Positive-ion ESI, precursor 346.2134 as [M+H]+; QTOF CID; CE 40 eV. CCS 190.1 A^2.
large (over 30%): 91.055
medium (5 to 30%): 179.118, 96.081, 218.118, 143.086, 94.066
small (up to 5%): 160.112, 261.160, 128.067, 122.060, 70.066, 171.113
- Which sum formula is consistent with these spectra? C19H27N3O3
- Best-matching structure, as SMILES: c1ccc(COCC(=O)NC2CCN(CC(=O)NC3CC3)CC2)cc1
